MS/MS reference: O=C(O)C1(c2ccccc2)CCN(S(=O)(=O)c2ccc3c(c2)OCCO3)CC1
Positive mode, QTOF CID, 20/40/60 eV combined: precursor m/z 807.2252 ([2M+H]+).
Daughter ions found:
404.1162 | 999
199.0065 | 355
358.1110 | 308
228.0325 | 262
160.1131 | 140
135.0440 | 40
204.1025 | 40
